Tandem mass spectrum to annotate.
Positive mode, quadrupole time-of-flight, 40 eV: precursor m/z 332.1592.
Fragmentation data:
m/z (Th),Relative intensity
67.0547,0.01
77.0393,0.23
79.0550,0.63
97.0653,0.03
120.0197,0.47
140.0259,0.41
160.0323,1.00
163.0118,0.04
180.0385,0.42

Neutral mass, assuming [M+H]+: 332.1592 - 1.0073 = 331.1519 Da.
Mass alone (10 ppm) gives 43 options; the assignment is C15H20F3N3O2, error +3.5 ppm, RDBE 6.
Main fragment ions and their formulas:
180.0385 C5H5F3N3O+, loss of C10H16O
163.0118 C5H2F3N2O+, loss of C10H19NO
160.0323 C5H4F2N3O+, loss of C10H17FO
Annotated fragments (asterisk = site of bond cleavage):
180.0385 *NC(=O)c1cnn(*)c1C(F)(F)F
163.0118 *C(=O)c1cnn(*)c1C(F)(F)F
Note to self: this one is CC(C)(C)n1ncc(C(=O)NC2C=CC(CO)C2)c1C(F)(F)F, C15H20F3N3O2.
